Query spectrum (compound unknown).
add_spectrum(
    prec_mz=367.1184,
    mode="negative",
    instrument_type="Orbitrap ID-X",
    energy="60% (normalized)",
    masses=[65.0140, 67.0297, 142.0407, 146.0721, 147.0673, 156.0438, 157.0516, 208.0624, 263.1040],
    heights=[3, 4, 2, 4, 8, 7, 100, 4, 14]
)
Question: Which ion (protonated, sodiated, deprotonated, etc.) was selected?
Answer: [M+Cl]-
Question: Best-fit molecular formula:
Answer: C17H16N8
Question: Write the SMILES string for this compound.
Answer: c1cc(Nc2cc(C3CC3)[nH]n2)nc(Nc2ccc3nc[nH]c3c2)n1
